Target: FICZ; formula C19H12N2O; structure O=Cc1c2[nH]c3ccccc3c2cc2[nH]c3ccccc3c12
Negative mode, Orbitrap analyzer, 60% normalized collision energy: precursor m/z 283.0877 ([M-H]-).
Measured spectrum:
254.0839:100
255.0918:8
253.0762:6
